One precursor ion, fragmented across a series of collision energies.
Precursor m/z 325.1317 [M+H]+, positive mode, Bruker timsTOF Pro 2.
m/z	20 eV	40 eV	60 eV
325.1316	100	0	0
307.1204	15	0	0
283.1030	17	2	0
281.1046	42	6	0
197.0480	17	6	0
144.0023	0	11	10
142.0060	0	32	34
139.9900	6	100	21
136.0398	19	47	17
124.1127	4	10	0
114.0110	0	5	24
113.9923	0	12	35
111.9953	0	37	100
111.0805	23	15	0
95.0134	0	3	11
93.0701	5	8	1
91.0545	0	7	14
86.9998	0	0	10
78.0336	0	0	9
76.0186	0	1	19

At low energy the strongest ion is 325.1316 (C16H22ClN2O3+), but at high energy 111.9953 (C5H3ClN+) outgrows it.
{"fragments": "307.1204 C16H20ClN2O2+, 281.1046 C14H18ClN2O2+, 197.0480 C9H10ClN2O+, 142.0060 C6H5ClNO+, 139.9900 C6H3ClNO+, 114.0110 C5H5ClN+, 111.9953 C5H3ClN+, 111.0805 C7H11O+", "formula": "C16H21ClN2O3", "smiles": "CC1CC2(CCO1)CN(C(=O)c1cncc(Cl)c1)CC(C)O2", "name": "4-(5-chloropyridine-3-carbonyl)-2,8-dimethyl-1,9-dioxa-4-azaspiro[5.5]undecane"}
